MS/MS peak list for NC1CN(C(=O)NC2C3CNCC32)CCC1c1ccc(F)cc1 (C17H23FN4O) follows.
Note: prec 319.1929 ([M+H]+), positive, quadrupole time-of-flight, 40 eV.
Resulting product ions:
109.0453: 100
125.0719: 29
178.1032: 21
178.0669: 17
221.1094: 13
161.0762: 11
149.0771: 9
96.0452: 9
70.0658: 8
147.0614: 8
176.0875: 7
82.0654: 6
CCS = 183.3
